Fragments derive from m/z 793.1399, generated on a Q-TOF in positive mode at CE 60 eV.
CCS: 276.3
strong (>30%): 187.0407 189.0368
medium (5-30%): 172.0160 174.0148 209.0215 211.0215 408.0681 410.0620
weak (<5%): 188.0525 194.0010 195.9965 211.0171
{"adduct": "[2M+Na]+", "neutral_mass": "385.0751", "formula": "C17H20ClNO5S", "precursor_ion": "C34H40Cl2N2NaO10S2+", "groups": "methoxy; aniline nitrogen; sulfonamide; benzene ring; aryl chloride", "smiles": "c1(Cl)cc(OC)c(NS(=O)(=O)c2ccc(OC)c(CC)c2)cc1OC"}
